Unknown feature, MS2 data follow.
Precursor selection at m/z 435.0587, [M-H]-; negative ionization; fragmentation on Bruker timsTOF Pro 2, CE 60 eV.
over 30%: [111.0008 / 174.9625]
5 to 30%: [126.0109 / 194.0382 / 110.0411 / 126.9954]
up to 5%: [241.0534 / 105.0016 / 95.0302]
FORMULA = C20H18ClFN2O4S
SMILES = O=C1CC(NC(=O)C2(S(=O)(=O)c3ccc(Cl)cc3)CC2)CN1c1ccccc1F
